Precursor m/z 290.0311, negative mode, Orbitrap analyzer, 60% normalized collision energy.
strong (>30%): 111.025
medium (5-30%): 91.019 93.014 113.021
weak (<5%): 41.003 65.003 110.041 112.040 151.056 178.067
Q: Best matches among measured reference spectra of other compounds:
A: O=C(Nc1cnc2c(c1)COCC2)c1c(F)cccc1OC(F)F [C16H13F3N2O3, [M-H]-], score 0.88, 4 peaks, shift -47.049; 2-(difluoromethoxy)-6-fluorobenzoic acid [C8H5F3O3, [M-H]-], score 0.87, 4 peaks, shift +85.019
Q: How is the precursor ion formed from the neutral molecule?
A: [M-H]-
Q: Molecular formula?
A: C11H11F2NO4S
Q: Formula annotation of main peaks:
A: 113.021 C6H3F2-, 93.014 C6H2F-
Q: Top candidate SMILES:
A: O=C(O)C1CCCN1S(=O)(=O)c1c(F)cccc1F
